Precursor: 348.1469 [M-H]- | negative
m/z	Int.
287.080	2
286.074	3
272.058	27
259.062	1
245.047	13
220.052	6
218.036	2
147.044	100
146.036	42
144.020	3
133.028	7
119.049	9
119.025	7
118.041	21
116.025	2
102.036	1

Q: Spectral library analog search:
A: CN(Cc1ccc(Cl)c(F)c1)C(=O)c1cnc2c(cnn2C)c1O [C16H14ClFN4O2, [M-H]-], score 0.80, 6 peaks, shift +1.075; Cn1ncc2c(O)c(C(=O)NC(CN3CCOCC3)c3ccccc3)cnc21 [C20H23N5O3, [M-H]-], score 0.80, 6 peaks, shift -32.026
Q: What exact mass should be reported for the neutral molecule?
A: 349.1539
Q: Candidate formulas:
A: C19H19N5O2 (+0.9 ppm), C11H24ClN9S (-6.3 ppm), C12H24FN7S2 (+6.6 ppm), C19H24FNO2S (+8.6 ppm); 54 CHNOPSFCl formulas within 10 ppm
Q: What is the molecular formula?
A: C19H19N5O2
Q: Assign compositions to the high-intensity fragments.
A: 272.058 C15H6N5O-, 146.036 C7H4N3O-, 118.041 C6H4N3-
Q: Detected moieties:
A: amide; nitrile; benzene ring; pyridine; pyrazole
Q: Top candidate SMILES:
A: CC(C)N(Cc1ccc(C#N)cc1)C(=O)c1cnc2c(cnn2C)c1O
Q: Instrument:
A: Bruker timsTOF Pro 2
Q: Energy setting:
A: 60 eV
Q: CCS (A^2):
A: 187.3
